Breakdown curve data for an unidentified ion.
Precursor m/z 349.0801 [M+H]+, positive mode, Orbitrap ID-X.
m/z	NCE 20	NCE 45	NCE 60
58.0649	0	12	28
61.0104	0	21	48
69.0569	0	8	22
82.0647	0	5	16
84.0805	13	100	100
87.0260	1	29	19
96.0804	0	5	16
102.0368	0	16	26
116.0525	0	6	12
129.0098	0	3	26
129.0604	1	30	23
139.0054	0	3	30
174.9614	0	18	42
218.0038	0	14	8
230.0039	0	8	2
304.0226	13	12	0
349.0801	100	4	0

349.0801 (C14H22ClN2O2S2+) dominates at low energy and 84.0805 (C5H10N+) at high energy.
Interpreted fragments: 304.0226 C12H15ClNO2S2+, 218.0038 C8H9ClNO2S+, 174.9614 C6H4ClO2S+, 129.0604 C6H11NS+, 116.0525 C5H10NS+, 102.0368 C4H8NS+, 96.0804 C6H10N+, 87.0260 C4H7S+
Give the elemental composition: C14H21ClN2O2S2
SMILES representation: CN(C)CC1CSCCCN1S(=O)(=O)c1cccc(Cl)c1
